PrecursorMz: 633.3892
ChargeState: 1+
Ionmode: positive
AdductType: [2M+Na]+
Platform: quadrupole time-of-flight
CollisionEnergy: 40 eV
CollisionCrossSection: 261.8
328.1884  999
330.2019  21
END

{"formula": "C18H27NO3"}
